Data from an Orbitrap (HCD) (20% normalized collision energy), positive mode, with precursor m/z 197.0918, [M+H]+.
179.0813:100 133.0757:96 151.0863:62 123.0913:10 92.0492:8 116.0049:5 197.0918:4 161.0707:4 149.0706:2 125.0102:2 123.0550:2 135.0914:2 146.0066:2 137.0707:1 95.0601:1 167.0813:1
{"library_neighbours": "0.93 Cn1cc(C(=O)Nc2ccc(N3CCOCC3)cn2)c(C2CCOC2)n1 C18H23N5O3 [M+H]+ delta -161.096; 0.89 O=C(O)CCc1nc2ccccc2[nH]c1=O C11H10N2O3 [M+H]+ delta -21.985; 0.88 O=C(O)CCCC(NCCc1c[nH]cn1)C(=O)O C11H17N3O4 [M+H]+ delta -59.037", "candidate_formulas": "C7H14F2N2S (-0.3 ppm), C9H12N2O3 (-1.4 ppm)", "formula": "C9H12N2O3", "fragments": "179.0813 C9H11N2O2+; 151.0863 C8H11N2O+; 133.0757 C8H9N2+", "neutral_losses": "H2O (water) to 179.0813, CH2O2 (formic acid (or H2O + CO)) to 151.0863", "smiles": "Cn1cc(C(=O)O)c(C2CCOC2)n1", "name": "1-methyl-3-(oxolan-3-yl)-1H-pyrazole-4-carboxylic acid"}
